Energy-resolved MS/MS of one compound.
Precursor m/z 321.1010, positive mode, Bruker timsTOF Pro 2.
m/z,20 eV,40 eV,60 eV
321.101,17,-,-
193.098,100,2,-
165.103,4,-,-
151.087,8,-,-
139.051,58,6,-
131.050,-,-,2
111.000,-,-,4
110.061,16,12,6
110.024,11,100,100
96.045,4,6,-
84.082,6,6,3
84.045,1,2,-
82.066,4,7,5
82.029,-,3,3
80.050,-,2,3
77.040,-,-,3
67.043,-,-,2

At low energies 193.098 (C10H13N2O2+) dominates the spectrum; 110.024 (C5H4NO2+) does so at high energies.
{"adduct": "[M+H]+", "fragments": "193.098 C10H13N2O2+, 139.051 C6H7N2O2+, 110.061 C6H8NO+, 110.024 C5H4NO2+", "formula": "C16H17ClN2O3", "smiles": "Cc1cc(C(=O)N2CCC(Oc3ccccc3Cl)CC2)no1"}
